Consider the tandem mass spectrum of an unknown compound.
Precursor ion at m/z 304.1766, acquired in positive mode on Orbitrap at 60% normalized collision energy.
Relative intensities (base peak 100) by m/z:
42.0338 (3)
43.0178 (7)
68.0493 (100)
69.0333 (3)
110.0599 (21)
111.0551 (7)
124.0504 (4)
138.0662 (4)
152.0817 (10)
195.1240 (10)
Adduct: [M+H]+
Formula: C15H21N5O2
Smiles: COc1cc(N2CCN(Cc3c(C)noc3C)CC2)ncn1
